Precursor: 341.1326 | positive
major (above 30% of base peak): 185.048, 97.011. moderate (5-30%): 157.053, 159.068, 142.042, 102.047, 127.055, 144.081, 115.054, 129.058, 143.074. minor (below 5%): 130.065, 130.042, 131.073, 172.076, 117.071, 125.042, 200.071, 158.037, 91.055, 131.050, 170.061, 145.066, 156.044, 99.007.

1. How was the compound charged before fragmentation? [M+H]+
2. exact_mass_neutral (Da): 340.1245
3. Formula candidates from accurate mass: C19H20N2O2S (+2.3 ppm), C11H16N8O5 (+2.8 ppm), C14H18F2N6S (-8.4 ppm), C12H25N2O5PS (+9.2 ppm); 70 CHNOPSFCl formulas within 10 ppm
4. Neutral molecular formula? C19H20N2O2S
5. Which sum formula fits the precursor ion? C19H21N2O2S+
6. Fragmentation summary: 185.048 C11H7NO2+, 157.053 C10H7NO+, 97.011 C5H5S+
7. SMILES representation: c1cscc1CC(C)NC(=O)c1c[nH]cc1-c1ccccc1OC
8. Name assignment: 4-(2-methoxyphenyl)-N-[1-(thiophen-3-yl)propan-2-yl]-1H-pyrrole-3-carboxamide
9. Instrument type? Bruker timsTOF Pro 2
10. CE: 60 eV
11. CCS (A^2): 180.3
